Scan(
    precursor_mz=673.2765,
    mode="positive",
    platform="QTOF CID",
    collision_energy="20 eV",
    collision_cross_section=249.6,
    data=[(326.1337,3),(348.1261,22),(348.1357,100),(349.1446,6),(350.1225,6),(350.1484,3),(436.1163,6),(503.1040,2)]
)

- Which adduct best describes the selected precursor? [2M+Na]+
- Formula: C18H19N3O3
